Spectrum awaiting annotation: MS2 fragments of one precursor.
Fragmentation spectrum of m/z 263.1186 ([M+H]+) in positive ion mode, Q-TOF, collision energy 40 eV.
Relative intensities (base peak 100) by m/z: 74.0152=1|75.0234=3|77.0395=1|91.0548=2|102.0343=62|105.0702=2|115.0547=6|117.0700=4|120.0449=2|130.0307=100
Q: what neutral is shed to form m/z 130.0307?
C9H11N
What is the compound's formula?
C17H14N2O
Connectivity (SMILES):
N#Cc1ccc(C(=O)N2CCc3ccccc3C2)cc1
